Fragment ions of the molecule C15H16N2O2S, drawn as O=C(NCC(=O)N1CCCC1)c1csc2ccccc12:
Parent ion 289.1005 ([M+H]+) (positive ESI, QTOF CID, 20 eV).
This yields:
72.082 56 C4H10N+
112.076 5 C6H10NO+
161.006 100 C9H5OS+
190.033 18 C10H8NOS+
218.027 40 C11H8NO2S+
271.091 3 C15H15N2OS+
289.100 3 C15H17N2O2S+
CCS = 169.0
